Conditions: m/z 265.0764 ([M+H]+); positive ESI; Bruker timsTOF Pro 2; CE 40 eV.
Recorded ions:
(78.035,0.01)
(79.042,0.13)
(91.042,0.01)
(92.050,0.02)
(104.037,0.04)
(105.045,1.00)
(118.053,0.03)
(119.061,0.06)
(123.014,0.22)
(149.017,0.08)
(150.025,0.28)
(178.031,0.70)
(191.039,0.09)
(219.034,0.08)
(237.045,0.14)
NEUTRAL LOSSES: C2H4 (ethylene) to 237.045, C2H6O (ethanol) to 219.034, C3H6O2 (C3H6O2 (methyl acetate or propionic acid)) to 191.039
FORMULA: C11H12N4O2S
SMILES: CCOC(=O)CSc1n[nH]c(-c2cccnc2)n1
